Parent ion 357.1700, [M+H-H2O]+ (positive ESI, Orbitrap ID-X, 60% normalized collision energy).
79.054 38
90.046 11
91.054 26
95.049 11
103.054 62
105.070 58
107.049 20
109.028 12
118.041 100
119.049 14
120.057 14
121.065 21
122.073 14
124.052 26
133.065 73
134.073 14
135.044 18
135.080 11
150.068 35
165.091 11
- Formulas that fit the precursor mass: C17H22F4N4O (+0.8 ppm), C21H26O6 (+0.9 ppm), C22H30OS2 (-1.4 ppm), C15H27FN6S2 (+2.7 ppm); 40 CHNOPSFCl formulas within 5 ppm
- Formula: C21H26O6
- Motif-indicating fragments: 107.049 = hydroxybenzyl; 91.054 = benzyl/tropylium
- Chemical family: Lignans, neolignans and related compounds
- Structure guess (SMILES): C=CCc1cc(OC)c(OC(C)C(O)c2ccc(O)c(OC)c2)c(OC)c1
- Common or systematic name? Myrislignan
- In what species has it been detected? Myristica fragrans
